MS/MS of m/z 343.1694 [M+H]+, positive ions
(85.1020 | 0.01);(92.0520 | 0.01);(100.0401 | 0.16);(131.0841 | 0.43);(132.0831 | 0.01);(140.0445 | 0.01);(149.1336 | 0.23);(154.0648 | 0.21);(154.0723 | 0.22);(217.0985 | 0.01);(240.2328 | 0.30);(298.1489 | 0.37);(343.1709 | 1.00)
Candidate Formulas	C16H26N2O4S (+2.3 ppm), C18H28Cl2N2 (-2.4 ppm), C12H25F2N4O3P (-3.2 ppm), C12H26N2O9 (-5.0 ppm); 56 CHNOPSFCl formulas within 10 ppm
Formula	C16H26N2O4S
Smiles	C12CC3CC(C1)C(CS(=O)(=O)N1CCOC(C(N)=O)C1)C(C2)C3
Instrument	Bruker timsTOF Pro 2
Collision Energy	20 eV
